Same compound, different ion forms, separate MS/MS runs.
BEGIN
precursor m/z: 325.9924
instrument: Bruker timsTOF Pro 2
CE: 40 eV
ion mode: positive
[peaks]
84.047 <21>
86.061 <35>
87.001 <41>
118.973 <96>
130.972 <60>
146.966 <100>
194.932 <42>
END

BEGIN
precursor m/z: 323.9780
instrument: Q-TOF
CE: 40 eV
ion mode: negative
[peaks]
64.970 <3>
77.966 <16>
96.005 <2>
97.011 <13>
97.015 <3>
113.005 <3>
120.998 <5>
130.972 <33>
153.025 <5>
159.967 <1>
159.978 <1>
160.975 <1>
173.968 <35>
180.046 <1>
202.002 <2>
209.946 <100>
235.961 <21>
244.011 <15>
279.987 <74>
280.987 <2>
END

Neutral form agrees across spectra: 324.9851 from 325.9924 as [M+H]+; 324.9853 from 323.9780 as [M-H]-.
Formula: C10H12ClNO5S2
Fragments: from the [M-H]- precursor, 279.987 C9H11ClNO3S2-, 235.961 C7H7ClNO2S2-, 209.946 C5H5ClNO2S2-, 173.968 C5H4NO2S2-, 130.972 C5H4ClS-
Smiles: Clc1sc(S(=O)(=O)N2CCOC(C(=O)O)C2)cc1C
